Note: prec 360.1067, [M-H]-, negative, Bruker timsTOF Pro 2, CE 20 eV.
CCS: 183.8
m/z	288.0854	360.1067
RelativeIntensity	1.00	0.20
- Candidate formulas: C16H18F3NO5 (+0.7 ppm), C12H20N5O6P (-3.2 ppm), C13H22F3NO5S (-8.6 ppm), C11H25Cl2N5O2S (+9.3 ppm); 94 CHNOPSFCl formulas within 10 ppm
- Molecular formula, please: C16H18F3NO5
- Identify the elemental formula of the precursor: C16H17F3NO5-
- Structure, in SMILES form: O=C(O)CCN(C(=O)c1ccc(OC(F)(F)F)cc1)C1CCOCC1
- Any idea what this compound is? 3-[N-(oxan-4-yl)-1-[4-(trifluoromethoxy)phenyl]formamido]propanoic acid
